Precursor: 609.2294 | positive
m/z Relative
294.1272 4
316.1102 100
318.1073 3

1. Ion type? [2M+Na]+
2. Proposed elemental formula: C14H19N3O2S
3. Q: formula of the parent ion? C28H38N6NaO4S2+
4. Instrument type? Bruker timsTOF Pro 2
5. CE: stepped 20/40/60 eV
6. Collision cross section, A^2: 247.2
